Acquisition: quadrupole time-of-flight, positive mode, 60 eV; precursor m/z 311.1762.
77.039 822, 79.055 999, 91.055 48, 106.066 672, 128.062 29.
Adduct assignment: [M+H]+. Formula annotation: C19H22N2O2. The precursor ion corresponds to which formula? C19H23N2O2+. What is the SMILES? CCc1cccc(C(=O)N2CCc3ccc(OC)cc3CC2)n1.
